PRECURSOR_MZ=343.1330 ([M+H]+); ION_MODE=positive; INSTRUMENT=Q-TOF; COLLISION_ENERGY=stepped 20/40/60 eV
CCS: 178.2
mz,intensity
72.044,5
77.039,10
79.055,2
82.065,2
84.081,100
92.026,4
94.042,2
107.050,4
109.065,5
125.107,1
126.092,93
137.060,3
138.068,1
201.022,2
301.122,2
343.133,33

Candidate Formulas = C15H22N2O5S (+2.3 ppm), C15H19FN2O6 (+8.8 ppm), C11H24ClN4O4P (+9.8 ppm); 74 CHNOPSFCl formulas within 10 ppm
Formula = C15H22N2O5S
Smiles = COc1ccc(OC)c(S(=O)(=O)NC2CCN(C(C)=O)CC2)c1
